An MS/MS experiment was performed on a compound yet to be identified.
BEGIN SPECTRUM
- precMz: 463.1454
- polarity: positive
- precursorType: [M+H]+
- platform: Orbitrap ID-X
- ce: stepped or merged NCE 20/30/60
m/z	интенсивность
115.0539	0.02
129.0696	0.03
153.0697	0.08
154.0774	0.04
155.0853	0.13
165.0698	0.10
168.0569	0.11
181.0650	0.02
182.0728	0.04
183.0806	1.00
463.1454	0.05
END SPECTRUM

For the [M+H]+ case the neutral comes to 463.1454 - 1.0073 = 462.1381 Da.
5 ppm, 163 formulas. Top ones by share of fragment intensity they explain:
C29H19FN2O3 +0.3 ppm, 100%
C21H20F6N2O3 +0.7 ppm, 100%
C26H24Cl2N4 +0.7 ppm, 100%
C30H23O3P -0.8 ppm, 100%
C31H23ClO2 -1.2 ppm, 100%
Product-ion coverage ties C21H20F6N2O3 with C26H24Cl2N4; formula assigned as C21H20F6N2O3 (+0.7 ppm, RDBE 10).
Observed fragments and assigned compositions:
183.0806 C13H11O+, loss of C8H10F6N2O2
182.0728 C13H10O+, loss of C8H11F6N2O2
168.0569 C12H8O+, loss of C9H13F6N2O2
165.0698 C13H9+, loss of C8H12F6N2O3
155.0853 C12H11+, loss of C9H10F6N2O3
154.0774 C12H10+, loss of C9H11F6N2O3
153.0697 C12H9+, loss of C9H12F6N2O3
Putative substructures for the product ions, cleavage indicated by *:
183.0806 *Cc1cccc(Oc2ccccc2)c1
182.0728 *Cc1cccc(Oc2ccccc2)c1
168.0569 *c1cccc(Oc2ccccc2)c1
Which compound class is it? Diphenylethers
Formula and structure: C21H20F6N2O3; O=C(OC(C(F)(F)F)C(F)(F)F)N1CCN(Cc2cccc(Oc3ccccc3)c2)CC1
